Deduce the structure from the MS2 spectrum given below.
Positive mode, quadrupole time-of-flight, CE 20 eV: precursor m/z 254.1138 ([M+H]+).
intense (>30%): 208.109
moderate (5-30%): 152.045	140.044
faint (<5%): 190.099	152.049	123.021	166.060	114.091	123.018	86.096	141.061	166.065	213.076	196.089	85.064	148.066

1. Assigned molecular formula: C11H15N3O4
2. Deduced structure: CC(C)CC(NC(=O)c1ccc(=O)[nH]n1)C(=O)O
